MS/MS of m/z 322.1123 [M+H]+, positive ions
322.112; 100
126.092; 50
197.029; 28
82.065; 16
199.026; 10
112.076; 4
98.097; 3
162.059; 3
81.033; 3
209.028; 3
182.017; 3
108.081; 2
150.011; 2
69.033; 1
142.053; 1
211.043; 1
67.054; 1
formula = C16H17ClFN3O
fragments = 197.029 C9H7ClFN2+; 162.059 C9H7FN2+; 126.092 C7H12NO+; 112.076 C6H10NO+; 98.097 C6H12N+; 82.065 C5H8N+
smiles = CN1CCC(CNc2ccnc3c(F)cc(Cl)cc23)CC1=O
instrument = Bruker timsTOF Pro 2
collision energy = stepped 20/40/60 eV
ccs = 168.1
